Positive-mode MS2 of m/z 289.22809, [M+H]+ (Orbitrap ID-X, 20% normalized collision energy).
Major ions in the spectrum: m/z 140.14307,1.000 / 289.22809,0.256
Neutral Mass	288.2202
Formula	C18H28N2O
Fragments	140.14307 C9H18N+
Class	Organic acids and derivatives > Carboxylic acids and derivatives > Amino acids, peptides, and analogues
Smiles	N1(CCCC)CCCCC1C(=O)Nc1c(C)cccc1C
Name	Levobupivacaine
